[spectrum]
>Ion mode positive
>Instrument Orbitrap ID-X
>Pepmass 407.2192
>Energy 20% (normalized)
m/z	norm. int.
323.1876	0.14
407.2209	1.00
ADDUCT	[M+H]+
CANDIDATE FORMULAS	C22H26N6O2 (+0.5 ppm), C11H31FN8O5S (-0.7 ppm), C17H29F3N6S (-1.8 ppm); 46 CHNOPSFCl formulas within 5 ppm
FORMULA	C22H26N6O2
PRECURSOR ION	C22H27N6O2+
FRAGMENTS	323.1876 C19H23N4O+
GROUPS	methoxy, benzene ring, pyrazole, pyrimidine
SMILES	CCC(Nc1cc(C)nc2c(-c3ccc(OC)cc3C)c(C)nn12)c1nc(C)no1
NAME	Verucerfont
